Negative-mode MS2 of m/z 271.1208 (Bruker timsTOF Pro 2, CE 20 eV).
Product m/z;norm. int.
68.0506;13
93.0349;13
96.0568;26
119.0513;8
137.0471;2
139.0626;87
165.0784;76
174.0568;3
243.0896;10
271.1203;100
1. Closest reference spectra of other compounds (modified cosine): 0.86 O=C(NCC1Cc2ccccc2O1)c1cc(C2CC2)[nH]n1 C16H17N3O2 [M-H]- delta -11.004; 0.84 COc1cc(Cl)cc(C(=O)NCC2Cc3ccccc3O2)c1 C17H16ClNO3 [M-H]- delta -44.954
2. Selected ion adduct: [M-H]-
3. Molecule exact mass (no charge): 272.1273
4. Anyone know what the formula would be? C14H16N4O2
5. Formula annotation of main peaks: 165.0784 C7H9N4O-, 139.0626 C5H7N4O-, 96.0568 C4H6N3-
6. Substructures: amide; benzene ring
7. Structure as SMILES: c12ccccc1CC(CNC(=O)c1cnnn1CC)O2
